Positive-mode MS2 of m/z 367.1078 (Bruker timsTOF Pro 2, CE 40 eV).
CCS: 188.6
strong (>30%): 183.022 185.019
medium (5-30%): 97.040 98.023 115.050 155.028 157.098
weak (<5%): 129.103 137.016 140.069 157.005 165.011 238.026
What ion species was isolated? [M+H]+
From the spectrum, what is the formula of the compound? C17H19ClN2O5
What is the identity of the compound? 2-(8-chloro-2,3-dihydro-1,4-benzodioxin-6-yl)-N-[2,5-dioxo-1-(propan-2-yl)pyrrolidin-3-yl]acetamide
SMILES: c1c(CC(=O)NC2CC(=O)N(C(C)C)C2=O)cc(Cl)c2c1OCCO2
